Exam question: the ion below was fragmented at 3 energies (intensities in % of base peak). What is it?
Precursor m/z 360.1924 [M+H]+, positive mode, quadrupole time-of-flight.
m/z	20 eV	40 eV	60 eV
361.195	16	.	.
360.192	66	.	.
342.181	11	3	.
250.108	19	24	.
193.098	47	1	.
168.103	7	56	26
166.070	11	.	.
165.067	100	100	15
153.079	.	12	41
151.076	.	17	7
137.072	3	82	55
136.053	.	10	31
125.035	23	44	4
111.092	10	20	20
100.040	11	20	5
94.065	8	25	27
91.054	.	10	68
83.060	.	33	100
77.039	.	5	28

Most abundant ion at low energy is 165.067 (C8H9N2O2+); at high energy it is 83.060 (C4H7N2+).
FRAGMENTS	342.181 C19H24N3O3+; 193.098 C10H13N2O2+; 168.103 C9H14NO2+; 165.067 C8H9N2O2+; 153.079 C8H11NO2+; 151.076 C9H11O2+; 137.072 C7H9N2O+; 136.053 C6H6N3O+
FORMULA	C19H25N3O4
SMILES	COc1cc(NC(=O)CCc2nc(C3CCCC3)no2)cc(OC)c1C
